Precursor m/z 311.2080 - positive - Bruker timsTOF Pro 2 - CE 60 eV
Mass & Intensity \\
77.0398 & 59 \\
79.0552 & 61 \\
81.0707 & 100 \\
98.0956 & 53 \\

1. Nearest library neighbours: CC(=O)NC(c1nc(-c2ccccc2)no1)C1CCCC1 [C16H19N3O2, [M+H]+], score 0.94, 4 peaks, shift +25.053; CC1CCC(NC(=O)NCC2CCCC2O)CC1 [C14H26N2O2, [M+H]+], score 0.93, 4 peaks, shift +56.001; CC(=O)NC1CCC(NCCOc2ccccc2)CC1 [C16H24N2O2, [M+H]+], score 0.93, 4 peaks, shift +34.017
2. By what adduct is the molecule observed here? [M+H]+
3. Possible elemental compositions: C15H26N4O3 (+0.8 ppm), C10H27ClN8O (+3.5 ppm), C13H25F3N4O (+8.6 ppm); 14 CHNOPSFCl formulas within 10 ppm
4. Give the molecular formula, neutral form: C15H26N4O3
5. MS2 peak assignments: 81.0707 C6H9+; 79.0552 C6H7+; 77.0398 C6H5+
6. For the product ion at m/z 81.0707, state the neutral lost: C9H18N4O3
7. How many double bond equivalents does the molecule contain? 5
8. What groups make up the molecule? alcohol; methoxy; urea; pyrazole
9. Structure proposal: COCCC(CO)NC(=O)NC1CCCCC1n1cccn1
